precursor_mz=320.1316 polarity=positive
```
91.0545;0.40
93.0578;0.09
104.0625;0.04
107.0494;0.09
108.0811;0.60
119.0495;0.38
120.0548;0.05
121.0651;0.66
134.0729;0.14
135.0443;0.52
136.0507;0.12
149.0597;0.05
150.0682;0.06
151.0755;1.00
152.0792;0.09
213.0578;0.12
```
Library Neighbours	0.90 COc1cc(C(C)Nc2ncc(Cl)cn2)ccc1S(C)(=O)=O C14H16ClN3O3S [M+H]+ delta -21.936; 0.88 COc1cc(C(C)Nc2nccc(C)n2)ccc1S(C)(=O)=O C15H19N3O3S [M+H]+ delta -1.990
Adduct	[M+H]+
Candidate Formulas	C17H21NO3S (+0.3 ppm), C15H23F2NS2 (+1.0 ppm), C9H20ClF2N5O3 (+6.4 ppm); 40 CHNOPSFCl formulas within 10 ppm
Formula	C17H21NO3S
Fragments	213.0578 C10H13O3S+; 134.0729 C9H10O+; 108.0811 C7H10N+; 107.0494 C7H7O+; 104.0625 C8H8+; 93.0578 C6H7N+; 91.0545 C7H7+
Diagnostic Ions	91.0545 = benzyl/tropylium
Smiles	Cc1cccc(NC(C)c2ccc(S(C)(=O)=O)c(OC)c2)c1
Instrument	Bruker timsTOF Pro 2
Collision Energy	40 eV
Ccs	245.3
